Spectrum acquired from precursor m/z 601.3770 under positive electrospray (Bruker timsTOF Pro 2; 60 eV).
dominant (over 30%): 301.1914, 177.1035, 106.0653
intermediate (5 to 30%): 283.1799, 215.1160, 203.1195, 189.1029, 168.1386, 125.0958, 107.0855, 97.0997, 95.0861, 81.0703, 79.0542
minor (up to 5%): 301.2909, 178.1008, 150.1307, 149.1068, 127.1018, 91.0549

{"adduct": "[2M+H]+", "formula": "C18H24N2O2", "fragments": "301.1914 C18H25N2O2+, 177.1035 C10H13N2O+, 106.0653 C7H8N+", "groups": "lactam, secondary amine, benzene ring", "smiles": "O=C1C(NC2CCCC3OCCC23)CCN1c1ccccc1", "name": "3-[(octahydro-1-benzofuran-4-yl)amino]-1-phenylpyrrolidin-2-one"}
